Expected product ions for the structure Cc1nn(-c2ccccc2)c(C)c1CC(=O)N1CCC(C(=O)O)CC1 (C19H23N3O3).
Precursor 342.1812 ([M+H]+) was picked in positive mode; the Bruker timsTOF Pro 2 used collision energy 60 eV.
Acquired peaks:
[118.0661, 144], [128.0521, 171], [130.0660, 212], [143.0726, 352], [144.0816, 762], [168.0810, 145], [170.0871, 139], [185.1082, 999]
CCS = 189.1
